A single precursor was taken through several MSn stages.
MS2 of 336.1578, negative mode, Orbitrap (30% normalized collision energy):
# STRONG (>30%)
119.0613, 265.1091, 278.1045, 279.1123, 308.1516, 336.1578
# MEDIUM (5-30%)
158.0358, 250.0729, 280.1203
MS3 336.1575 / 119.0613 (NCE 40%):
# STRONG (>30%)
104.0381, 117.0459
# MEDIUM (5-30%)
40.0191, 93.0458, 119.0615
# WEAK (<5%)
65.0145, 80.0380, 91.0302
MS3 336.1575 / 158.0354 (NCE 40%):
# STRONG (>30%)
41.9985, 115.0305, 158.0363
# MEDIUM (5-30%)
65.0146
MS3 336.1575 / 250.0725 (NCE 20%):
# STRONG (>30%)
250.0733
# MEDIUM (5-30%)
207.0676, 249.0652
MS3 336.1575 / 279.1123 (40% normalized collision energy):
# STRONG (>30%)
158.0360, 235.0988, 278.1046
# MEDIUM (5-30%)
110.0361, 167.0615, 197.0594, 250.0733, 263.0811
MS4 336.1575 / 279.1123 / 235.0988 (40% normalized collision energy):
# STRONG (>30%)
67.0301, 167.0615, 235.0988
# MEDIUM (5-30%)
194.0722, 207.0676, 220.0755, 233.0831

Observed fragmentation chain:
C17H18N7O-, minus C10H11N5O gives C7H7N2-
Adduct	[M-H]-
Formula	C17H19N7O
Smiles	CCn1nnnc1-c1cccc(NC(=O)c2cnc3n2CCCC3)c1
